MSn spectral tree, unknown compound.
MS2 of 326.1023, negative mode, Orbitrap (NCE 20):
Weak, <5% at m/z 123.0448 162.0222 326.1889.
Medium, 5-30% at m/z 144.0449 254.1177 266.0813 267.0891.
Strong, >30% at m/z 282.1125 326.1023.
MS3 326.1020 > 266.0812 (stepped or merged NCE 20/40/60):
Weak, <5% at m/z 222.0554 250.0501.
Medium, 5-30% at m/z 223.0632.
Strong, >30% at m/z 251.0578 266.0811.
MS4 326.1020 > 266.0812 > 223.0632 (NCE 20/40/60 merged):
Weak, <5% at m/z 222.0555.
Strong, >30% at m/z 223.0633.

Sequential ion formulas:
C18H16NO5- -(C2H4O2)-> C16H12NO3- -(C2H3O)-> C14H9NO2-
adduct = [M-H]-
formula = C18H17NO5
name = tranilast
smiles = COc1ccc(C=CC(=O)Nc2ccccc2C(=O)O)cc1OC
